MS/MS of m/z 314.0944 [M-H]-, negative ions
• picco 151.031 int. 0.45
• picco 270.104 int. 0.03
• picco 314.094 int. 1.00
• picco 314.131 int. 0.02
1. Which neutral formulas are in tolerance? C12H13N9S (+0.7 ppm), C8H18FN5O5S (+1.3 ppm), C18H18ClNO2 (-3.0 ppm), C10H20Cl2FN5O (-3.9 ppm), C9H11F2N9O2 (+4.1 ppm); 27 CHNOPSFCl formulas within 5 ppm
2. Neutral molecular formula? C18H18ClNO2
3. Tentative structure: O=C(O)C1CN(Cc2ccccc2)CC1c1ccc(Cl)cc1
4. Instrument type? Orbitrap ID-X, MSn scans merged into one pseudo-MS2
5. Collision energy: merged NCE 20/40/45/60
